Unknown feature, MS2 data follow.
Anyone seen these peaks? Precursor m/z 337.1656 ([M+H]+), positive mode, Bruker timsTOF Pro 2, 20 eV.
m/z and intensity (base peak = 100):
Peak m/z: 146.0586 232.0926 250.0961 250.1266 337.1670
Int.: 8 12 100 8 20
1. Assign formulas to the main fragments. 250.0961 C15H12N3O+; 146.0586 C9H8NO+
2. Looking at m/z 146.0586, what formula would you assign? C9H8NO+
3. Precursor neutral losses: C4H9NO (morpholine) to 250.0961
4. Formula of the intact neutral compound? C19H20N4O2
5. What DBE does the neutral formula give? 12
6. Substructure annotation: amide; tertiary amine; nitrile; benzene ring; pyridine; morpholine
7. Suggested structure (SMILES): Cc1ccc(CN2CCOCC2)cc1NC(=O)c1ccc(C#N)cn1
